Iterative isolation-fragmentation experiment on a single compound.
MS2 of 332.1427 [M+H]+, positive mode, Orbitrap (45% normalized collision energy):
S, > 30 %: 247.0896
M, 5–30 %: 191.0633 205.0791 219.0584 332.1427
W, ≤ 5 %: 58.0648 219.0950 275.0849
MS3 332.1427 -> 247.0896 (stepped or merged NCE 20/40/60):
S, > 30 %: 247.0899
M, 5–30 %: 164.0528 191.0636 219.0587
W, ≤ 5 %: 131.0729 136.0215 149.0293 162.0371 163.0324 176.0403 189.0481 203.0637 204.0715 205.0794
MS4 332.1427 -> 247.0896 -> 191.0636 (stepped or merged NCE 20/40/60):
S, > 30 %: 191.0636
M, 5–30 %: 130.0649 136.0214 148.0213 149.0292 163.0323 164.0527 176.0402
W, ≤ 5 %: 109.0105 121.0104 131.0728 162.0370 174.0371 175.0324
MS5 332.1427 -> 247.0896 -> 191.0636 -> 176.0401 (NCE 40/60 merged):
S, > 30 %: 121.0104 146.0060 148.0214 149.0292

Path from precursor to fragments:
C17H22N3O2S+ -(C4H7NO)-> C13H15N2OS+ -(C3H4O)-> C10H11N2S+ -(CH3)-> C9H8N2S+
{"formula": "C17H21N3O2S", "smiles": "CCc1cccc2sc(N3CCOC(C(=O)NC4CC4)C3)nc12"}
